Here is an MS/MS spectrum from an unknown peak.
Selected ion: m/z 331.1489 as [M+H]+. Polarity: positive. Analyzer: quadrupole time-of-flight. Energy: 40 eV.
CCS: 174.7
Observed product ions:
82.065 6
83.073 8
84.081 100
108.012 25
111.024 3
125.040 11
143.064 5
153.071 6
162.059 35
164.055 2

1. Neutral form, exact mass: 330.1413
2. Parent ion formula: C15H24FN2O3S+
3. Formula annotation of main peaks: 162.059 C6H12NO2S+, 153.071 C9H10FO+, 143.064 C6H11N2S+, 125.040 C7H6FO+, 108.012 C2H6NO2S+, 84.081 C5H10N+, 83.073 C5H9N+, 82.065 C5H8N+
4. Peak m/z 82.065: C5H8N+
5. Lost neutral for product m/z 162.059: C9H12FNO
6. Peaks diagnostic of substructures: 84.081 = tetrahydropyridinium (piperidine type)
7. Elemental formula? C15H23FN2O3S
8. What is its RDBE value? 5
9. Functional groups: secondary amine, sulfonamide, benzene ring, piperidine, aryl fluoride
10. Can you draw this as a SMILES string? C(Oc1ccc(F)cc1)C(C)NC1CCN(S(C)(=O)=O)CC1
